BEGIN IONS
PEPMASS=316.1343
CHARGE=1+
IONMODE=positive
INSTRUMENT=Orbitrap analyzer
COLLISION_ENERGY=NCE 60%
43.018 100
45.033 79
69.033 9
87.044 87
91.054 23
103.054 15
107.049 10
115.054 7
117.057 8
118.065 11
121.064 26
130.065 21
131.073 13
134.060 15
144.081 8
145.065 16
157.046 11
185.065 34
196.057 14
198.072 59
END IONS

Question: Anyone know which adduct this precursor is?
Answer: [M+H]+
Question: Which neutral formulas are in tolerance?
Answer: C10H20ClF2N5O2 (-1.1 ppm), C10H22FN3O5S (+1.9 ppm), C15H19F2NO4 (-3.8 ppm); 23 CHNOPSFCl formulas within 5 ppm
Question: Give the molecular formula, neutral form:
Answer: C15H19F2NO4
Question: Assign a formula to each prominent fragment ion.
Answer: 198.072 C10H10F2NO+, 185.065 C9H9F2NO+, 87.044 C4H7O2+, 45.033 C2H5O+, 43.018 C2H3O+
Question: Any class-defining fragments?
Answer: 91.054 = benzyl/tropylium
Question: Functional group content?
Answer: carboxylic acid; tertiary amine; benzene ring; morpholine
Question: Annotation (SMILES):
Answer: O=C(O)CCCN1CCOC(c2ccc(OC(F)F)cc2)C1
